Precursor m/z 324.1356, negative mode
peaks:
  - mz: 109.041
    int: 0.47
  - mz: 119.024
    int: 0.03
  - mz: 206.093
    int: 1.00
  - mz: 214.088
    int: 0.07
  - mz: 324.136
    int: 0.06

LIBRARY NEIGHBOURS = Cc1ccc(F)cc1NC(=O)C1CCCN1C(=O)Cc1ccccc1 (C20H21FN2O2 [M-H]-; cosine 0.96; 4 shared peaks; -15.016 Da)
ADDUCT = [M-H]-
CANDIDATE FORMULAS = C18H19N3O3 (+0.7 ppm), C13H22F3N3OS (-2.1 ppm), C13H19F4N3O2 (+4.7 ppm), C10H20FN5O6 (+9.6 ppm); 39 CHNOPSFCl formulas within 10 ppm
FORMULA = C18H19N3O3
FRAGMENTS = 214.088 C13H12NO2-, 206.093 C10H12N3O2-, 119.024 C6H3N2O-, 109.041 C5H5N2O-
SMILES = O=C(Nc1ncccc1O)C1CCCN1C(=O)Cc1ccccc1
INSTRUMENT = Bruker timsTOF Pro 2
COLLISION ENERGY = 20/40/60 eV combined
CCS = 176.0
